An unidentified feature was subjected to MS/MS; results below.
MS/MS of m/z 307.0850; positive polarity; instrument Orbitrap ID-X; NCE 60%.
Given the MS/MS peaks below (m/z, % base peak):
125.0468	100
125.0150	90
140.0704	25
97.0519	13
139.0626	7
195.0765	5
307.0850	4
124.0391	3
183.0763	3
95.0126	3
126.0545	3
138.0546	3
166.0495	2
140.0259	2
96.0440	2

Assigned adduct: [M+H]+. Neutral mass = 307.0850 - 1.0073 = 306.0777 Da.
33 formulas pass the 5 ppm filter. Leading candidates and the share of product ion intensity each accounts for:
C11H16FN2O5P -1.2 ppm, 100%
C12H16ClFN2O4 -1.8 ppm, 100%
C15H15ClN2O3 +2.0 ppm, 100%
C14H15N2O4P +2.5 ppm, 100%
C13H14N4O3S -3.1 ppm, 66%
C15H15ClN2O3 and C14H15N2O4P tie on the fragments. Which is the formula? C15H15ClN2O3 (+2.0 ppm, RDBE 9).
The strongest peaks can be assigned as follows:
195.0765 C9H11N2O3+, loss of C6H5Cl
183.0763 C8H11N2O3+, loss of C7H5Cl
140.0704 C7H10NO2+, loss of C8H6ClNO
125.0150 C7H6Cl+, loss of C8H10N2O3; chlorobenzyl
124.0391 C6H6NO2+, loss of C9H10ClNO
97.0519 C5H7NO+, loss of C10H9ClNO2
Candidate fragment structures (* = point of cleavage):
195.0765 *CNC(=O)c1cc(=O)c(OC)cn1C
183.0763 *NC(=O)c1cc(=O)c(OC)cn1C
140.0704 *c1cc(=O)c(OC)cn1C
125.0150 *Cc1ccc(Cl)cc1
Spectrum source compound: COc1cn(C)c(C(=O)NCc2ccc(Cl)cc2)cc1=O, C15H15ClN2O3.
